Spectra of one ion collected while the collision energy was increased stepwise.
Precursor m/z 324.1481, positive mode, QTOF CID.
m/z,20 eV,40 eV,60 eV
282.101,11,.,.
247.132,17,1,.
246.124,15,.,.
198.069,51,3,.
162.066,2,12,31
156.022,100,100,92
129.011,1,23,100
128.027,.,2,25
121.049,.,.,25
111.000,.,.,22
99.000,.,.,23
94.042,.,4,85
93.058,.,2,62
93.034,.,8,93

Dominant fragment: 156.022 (C7H7ClNO+) at low energy, 129.011 (C6H6ClO+) at high energy.
ADDUCT: [M+H]+
FRAGMENTS: 282.101 C13H17ClN3O2+, 247.132 C13H17N3O2+, 246.124 C13H16N3O2+, 198.069 C10H13ClNO+, 156.022 C7H7ClNO+, 129.011 C6H6ClO+, 128.027 C6H7ClN+, 111.000 C6H4Cl+
FORMULA: C16H22ClN3O2
SMILES: CC(C)Oc1c(Cl)cccc1NCc1noc(C(C)(C)C)n1
